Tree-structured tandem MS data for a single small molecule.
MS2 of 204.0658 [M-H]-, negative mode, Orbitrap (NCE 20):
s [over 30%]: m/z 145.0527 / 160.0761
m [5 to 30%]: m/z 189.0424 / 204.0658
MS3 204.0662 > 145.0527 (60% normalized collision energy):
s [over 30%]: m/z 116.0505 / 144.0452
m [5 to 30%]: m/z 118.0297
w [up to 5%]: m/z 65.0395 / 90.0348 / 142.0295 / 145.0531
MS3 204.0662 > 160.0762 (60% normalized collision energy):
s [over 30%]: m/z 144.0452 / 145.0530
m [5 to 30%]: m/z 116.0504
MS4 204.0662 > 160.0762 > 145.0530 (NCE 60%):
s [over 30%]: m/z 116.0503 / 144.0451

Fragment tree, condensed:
C11H10NO3- -(C2H3O2)-> C9H7NO-
C11H10NO3- -(CO2)-> C10H10NO- -(CH3)-> C9H7NO-
Question: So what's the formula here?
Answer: C11H11NO3
Question: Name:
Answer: 5-Methoxy-2-methyl-1H-indole-3-carboxylic acid
Question: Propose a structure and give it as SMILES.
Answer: COc1ccc2[nH]c(C)c(C(=O)O)c2c1
